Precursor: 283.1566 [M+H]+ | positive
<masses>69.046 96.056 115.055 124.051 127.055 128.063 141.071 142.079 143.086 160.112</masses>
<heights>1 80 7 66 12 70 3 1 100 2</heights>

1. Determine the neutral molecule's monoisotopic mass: 282.1481
2. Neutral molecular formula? C16H18N4O
3. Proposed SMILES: O=C(CCc1nnc[nH]1)N1CC2CCC1c1ccccc12
4. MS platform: Bruker timsTOF Pro 2
5. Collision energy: 40 eV
